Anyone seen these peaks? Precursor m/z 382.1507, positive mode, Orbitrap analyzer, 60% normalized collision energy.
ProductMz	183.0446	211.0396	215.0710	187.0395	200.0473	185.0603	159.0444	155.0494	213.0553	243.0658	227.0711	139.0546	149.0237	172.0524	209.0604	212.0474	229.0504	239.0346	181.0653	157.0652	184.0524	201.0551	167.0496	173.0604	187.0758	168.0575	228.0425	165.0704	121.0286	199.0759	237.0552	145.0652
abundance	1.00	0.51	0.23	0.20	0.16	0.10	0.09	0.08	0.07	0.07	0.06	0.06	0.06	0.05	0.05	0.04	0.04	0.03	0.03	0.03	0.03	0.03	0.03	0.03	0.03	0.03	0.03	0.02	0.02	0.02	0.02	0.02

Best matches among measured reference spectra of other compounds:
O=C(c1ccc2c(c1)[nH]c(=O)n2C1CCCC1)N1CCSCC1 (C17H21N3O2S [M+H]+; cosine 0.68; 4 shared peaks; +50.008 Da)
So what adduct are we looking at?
[M+NH4]+
Elemental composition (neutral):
C18H20O8
How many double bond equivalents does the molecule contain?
9
Compound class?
Benzenoids > Indanes > Indanones
Identify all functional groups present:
ester, ketone, phenol, alcohol, methoxy, benzene ring
Which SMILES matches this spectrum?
COC(=O)CC1CC2(C(=O)c3c(O)cccc3C2(O)C(=O)OC)C(C)O1
